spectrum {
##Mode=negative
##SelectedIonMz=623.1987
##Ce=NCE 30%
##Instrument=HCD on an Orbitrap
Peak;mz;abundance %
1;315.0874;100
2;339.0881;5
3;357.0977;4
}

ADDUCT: [M-H]-
CANDIDATE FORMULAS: C29H36O15 (+0.9 ppm), C29H31Cl2FN10O (+2.6 ppm), C39H29F5O2 (-4.5 ppm); 470 CHNOPSFCl formulas within 5 ppm
FORMULA: C29H36O15
FRAGMENTS: 357.0977 C19H17O7-, 339.0881 C19H15O6-, 315.0874 C17H15O6-
CLASS: Phenylpropanoids and polyketides / Flavonoids
SMILES: COc1ccc(C2CC(=O)c3c(O)cc(OC4OC(COC5OC(C)C(O)C(O)C5O)C(O)C(O)C4O)cc3O2)cc1OC
NAME: Methyl hesperidin
